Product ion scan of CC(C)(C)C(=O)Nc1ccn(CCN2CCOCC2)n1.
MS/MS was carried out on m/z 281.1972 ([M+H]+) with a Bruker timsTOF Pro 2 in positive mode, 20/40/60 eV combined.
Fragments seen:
>30%: 114.092,281.198 | 5-30%: 70.066,84.081
